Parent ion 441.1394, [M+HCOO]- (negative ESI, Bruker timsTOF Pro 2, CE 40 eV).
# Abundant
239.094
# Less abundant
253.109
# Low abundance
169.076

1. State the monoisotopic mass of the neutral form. 396.1409
2. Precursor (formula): C19H20F3N4O5-
3. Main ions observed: 253.109 C14H13N4O-; 239.094 C13H11N4O-
4. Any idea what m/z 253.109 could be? C14H13N4O-
5. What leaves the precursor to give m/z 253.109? C5H7F3O4
6. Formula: C18H19F3N4O3
7. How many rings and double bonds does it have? 10
8. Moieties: alcohol, benzene ring, pyrazole, pyrimidine, trifluoromethyl
9. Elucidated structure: Cc1cc(C)cc(-n2ncc3c(=O)n(CC(O)COCC(F)(F)F)cnc32)c1
